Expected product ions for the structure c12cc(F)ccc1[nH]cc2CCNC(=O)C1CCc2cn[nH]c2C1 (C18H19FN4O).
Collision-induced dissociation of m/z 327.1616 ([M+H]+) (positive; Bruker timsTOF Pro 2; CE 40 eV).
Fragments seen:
Tall [over 30%]	121.0765 [C7H9N2+]	162.0719 [C10H9FN+]
Medium [5 to 30%]	94.0656 [C6H8N+]	149.0711 [C8H9N2O+]
Short [up to 5%]	115.0544 [C9H7+]	135.0613	142.0655 [C10H8N+]	161.0638 [C10H8FN+]
CCS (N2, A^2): 171.7
